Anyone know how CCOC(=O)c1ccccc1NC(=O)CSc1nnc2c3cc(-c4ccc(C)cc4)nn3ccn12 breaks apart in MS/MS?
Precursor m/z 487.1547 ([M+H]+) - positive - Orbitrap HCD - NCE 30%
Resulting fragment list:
<pre>
441.1118 Th / 42 (C23H17N6O2S+)
322.0753 Th / 100 (C16H12N5OS+)
294.0808 Th / 3 (C15H12N5S+)
281.0730 Th / 4
280.0651 Th / 17 (C14H10N5S+)
262.1086 Th / 4
250.1086 Th / 10 (C14H12N5+)
206.0810 Th / 3 (C11H12NO3+)
178.0497 Th / 4 (C9H8NO3+)
</pre>
